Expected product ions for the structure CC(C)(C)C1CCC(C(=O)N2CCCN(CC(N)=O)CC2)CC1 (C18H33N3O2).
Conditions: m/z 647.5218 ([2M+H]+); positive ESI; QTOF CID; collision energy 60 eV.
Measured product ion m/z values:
     Ion m/z       Height   assignment
======================================
     113.109           13     C6H13N2+
     158.128          100    C7H16N3O+
     224.204           12
     279.243           11   C17H31N2O+
     324.264           65  C18H34N3O2+
Ion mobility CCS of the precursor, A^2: 264.4
